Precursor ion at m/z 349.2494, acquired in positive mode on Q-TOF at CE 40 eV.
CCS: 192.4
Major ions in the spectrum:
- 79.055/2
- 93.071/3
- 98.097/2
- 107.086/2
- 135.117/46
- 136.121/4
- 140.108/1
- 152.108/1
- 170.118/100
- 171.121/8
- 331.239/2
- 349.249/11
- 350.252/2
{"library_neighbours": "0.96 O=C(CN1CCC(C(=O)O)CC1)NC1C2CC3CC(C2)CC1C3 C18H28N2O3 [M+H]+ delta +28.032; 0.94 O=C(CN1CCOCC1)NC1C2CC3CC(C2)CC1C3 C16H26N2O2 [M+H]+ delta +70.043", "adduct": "[M+H]+", "formula": "C20H32N2O3", "fragments": "170.118 C9H16NO2+, 135.117 C10H15+", "smiles": "O=C(O)CCC1CCCCN1CC(=O)NC1C2CC3CC(C2)CC1C3", "name": "3-(1-{[(adamantan-2-yl)carbamoyl]methyl}piperidin-2-yl)propanoic acid"}
